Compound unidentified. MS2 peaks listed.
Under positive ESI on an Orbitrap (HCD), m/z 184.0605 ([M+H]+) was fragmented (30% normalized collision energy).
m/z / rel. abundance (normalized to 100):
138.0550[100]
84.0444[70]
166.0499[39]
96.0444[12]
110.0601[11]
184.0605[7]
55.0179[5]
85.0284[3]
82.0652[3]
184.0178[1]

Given [M+H]+, one obtains M = 184.0605 - 1.0073 = 183.0532 Da.
Candidate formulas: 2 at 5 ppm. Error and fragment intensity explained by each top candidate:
C8H9NO4 +0.4 ppm, 100%
C6H11F2NOS +1.5 ppm, 48%
The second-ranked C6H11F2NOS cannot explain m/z 138.0550, whereas C8H9NO4 assigns it as C7H8NO2+.
C8H9NO4 accounts for the largest share of fragment intensity and is selected (+0.4 ppm, RDBE 5).
Candidate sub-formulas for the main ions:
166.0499 C8H8NO3+, loss of water (H2O)
138.0550 C7H8NO2+, loss of formic acid (or H2O + CO) (CH2O2)
110.0601 C6H8NO+, loss of C2H2O3
96.0444 C5H6NO+, loss of C3H4O3
84.0444 C4H6NO+, loss of C4H4O3
Q: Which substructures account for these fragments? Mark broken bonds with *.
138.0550 *Cn1c(C)cc(O)cc1=O
110.0601 *c1cc(C)n(*)c(=O)c1
Candidate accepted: Cc1cc(O)cc(=O)n1CC(=O)O, C8H9NO4.
